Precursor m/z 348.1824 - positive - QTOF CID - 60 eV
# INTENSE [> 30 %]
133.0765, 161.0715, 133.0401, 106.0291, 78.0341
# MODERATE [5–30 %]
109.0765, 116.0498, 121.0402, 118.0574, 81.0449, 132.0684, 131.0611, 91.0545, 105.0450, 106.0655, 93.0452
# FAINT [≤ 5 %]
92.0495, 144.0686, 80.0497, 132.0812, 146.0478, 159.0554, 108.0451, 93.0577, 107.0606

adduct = [M+H]+
formula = C20H21N5O
smiles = c1ccc2c(c1)N(C(=O)c1cccnc1NCCCn1cccn1)CC2
name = 3-(2,3-dihydro-1H-indole-1-carbonyl)-N-[3-(1H-pyrazol-1-yl)propyl]pyridin-2-amine
